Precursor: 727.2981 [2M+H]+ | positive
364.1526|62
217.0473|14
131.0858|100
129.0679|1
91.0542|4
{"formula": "C20H20F3NO2", "fragments": "217.0473 C10H8F3O2+, 131.0858 C10H11+, 91.0542 C7H7+", "smiles": "O=C(NC(c1ccccc1)C1CC1)c1ccc(COCC(F)(F)F)cc1", "instrument": "Bruker timsTOF Pro 2", "collision_energy": "stepped 20/40/60 eV", "ccs": "261.7"}
